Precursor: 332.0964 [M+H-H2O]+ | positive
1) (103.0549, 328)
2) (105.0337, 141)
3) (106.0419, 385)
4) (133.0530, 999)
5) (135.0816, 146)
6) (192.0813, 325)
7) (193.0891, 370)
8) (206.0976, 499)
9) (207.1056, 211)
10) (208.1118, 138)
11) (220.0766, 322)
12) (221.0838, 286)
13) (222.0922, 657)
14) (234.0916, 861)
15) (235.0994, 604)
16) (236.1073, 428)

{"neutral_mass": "349.0984", "formula": "C17H19NO5S", "smiles": "COCCc1ccc(S(=O)(=O)Nc2cccc(C)c2C(=O)O)cc1", "instrument": "Bruker timsTOF Pro 2", "collision_energy": "40 eV", "ccs": "170.4"}
